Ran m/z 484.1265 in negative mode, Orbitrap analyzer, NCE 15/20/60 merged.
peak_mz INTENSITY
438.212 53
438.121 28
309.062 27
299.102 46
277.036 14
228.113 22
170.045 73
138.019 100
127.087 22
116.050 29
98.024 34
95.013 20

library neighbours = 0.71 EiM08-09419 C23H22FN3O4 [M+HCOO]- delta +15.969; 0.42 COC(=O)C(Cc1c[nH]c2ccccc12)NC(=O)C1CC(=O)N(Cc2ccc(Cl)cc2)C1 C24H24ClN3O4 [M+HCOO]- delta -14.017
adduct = [M+HCOO]-
formula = C23H22ClN3O4
fragments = 170.045 C7H8NO4-, 116.050 C8H6N-, 98.024 C4H4NO2-
smiles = COC(=O)C(Cc1c[nH]c2ccccc12)NC(=O)C1CC(=O)N(c2ccccc2Cl)C1
